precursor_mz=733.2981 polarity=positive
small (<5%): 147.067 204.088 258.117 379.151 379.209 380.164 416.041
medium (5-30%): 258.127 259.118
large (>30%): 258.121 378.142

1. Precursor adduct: [2M+Na]+
2. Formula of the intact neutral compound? C19H21N3O4
3. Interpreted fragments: 378.142 C19H21N3NaO4+; 258.121 C12H17N3NaO2+
4. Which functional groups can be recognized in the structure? amide; phenol; methoxy; benzene ring; pyridine; pyrrolidine
5. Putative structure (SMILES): COc1ncccc1CNC(=O)C1CCCN1C(=O)c1ccccc1O
6. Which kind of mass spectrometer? Bruker timsTOF Pro 2
7. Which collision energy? 40 eV
8. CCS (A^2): 252.9
